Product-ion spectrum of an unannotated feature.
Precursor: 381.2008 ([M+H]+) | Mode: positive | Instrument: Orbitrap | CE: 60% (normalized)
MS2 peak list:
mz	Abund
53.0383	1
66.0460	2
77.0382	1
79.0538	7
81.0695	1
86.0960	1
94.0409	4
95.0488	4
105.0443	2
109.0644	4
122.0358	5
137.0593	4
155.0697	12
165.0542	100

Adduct [M+H]+ -> M = 381.2008 - 1.0073 = 380.1935 Da
Accurate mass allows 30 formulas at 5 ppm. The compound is C19H28N2O6 (-3.2 ppm, 7 rings plus double bonds).
Product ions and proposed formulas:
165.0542 C9H9O3+, loss of C10H20N2O3
155.0697 C8H11O3+, loss of C11H18N2O3
137.0593 C8H9O2+, loss of C11H20N2O4
122.0358 C7H6O2+, loss of C12H23N2O4
109.0644 C7H9O+, loss of C12H20N2O5
95.0488 C6H7O+, loss of C13H22N2O5
94.0409 C6H6O+, loss of C13H23N2O5
79.0538 C6H7+, loss of C13H22N2O6
ID: COc1ccc(C(=O)NCCC(=O)NC(CC(C)C)C(=O)OC)cc1OC  FORMULA: C19H28N2O6
